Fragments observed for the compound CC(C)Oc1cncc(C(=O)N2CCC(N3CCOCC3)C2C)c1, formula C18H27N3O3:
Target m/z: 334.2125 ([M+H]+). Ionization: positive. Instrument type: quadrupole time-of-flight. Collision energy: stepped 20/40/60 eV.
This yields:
large, 30-100%: [124.040 [C6H6NO2+]	292.166 [C15H22N3O3+]	334.213 [C18H28N3O3+]]
medium, 5-30%: [82.066 [C5H8N+]	84.082 [C5H10N+]	94.029 [C5H4NO+]	96.045 [C5H6NO+]	122.024 [C6H4NO2+]	126.092 [C7H12NO+]	151.051 [C7H7N2O2+]	169.134 [C9H17N2O+]]
small, 0-5%: [95.037 [C5H5NO+]	98.097 [C6H12N+]	139.051	165.067 [C8H9N2O2+]	167.118 [C9H15N2O+]	177.066 [C9H9N2O2+]	179.082 [C9H11N2O2+]	205.098 [C11H13N2O2+]]
CCS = 192.7
